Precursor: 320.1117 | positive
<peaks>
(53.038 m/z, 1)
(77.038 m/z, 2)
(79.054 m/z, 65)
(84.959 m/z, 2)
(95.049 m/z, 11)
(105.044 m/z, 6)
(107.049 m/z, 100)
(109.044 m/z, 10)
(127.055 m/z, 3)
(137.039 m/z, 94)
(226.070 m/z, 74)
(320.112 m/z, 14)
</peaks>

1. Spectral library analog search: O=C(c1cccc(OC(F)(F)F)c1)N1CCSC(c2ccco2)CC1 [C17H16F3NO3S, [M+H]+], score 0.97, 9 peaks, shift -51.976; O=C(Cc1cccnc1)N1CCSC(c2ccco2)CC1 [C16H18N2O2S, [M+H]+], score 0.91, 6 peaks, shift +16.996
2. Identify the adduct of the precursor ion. [M+H]+
3. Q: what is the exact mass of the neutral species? 319.1042
4. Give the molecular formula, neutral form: C17H18FNO2S
5. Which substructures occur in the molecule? amide, thioether, benzene ring, furan, aryl fluoride
6. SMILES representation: Cc1ccc(C(=O)N2CCSC(c3ccco3)CC2)cc1F
7. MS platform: Orbitrap ID-X
8. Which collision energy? stepped or merged NCE 15/20/60
